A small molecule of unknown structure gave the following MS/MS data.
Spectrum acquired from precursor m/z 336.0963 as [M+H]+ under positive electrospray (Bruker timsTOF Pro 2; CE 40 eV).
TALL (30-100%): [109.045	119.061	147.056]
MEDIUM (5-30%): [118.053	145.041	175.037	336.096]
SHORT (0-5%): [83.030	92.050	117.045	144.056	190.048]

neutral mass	335.0882
precursor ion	C16H13F3N3O2+
fragments	175.037 C8H6F3O+; 147.056 C8H7N2O+; 119.061 C7H7N2+; 92.050 C6H6N+
formula	C16H12F3N3O2
rdbe	11
groups	amide, benzene ring, pyridine, trifluoromethyl
smiles	O=C(NCc1ccccc1OC(F)(F)F)c1c[nH]c2ncccc12
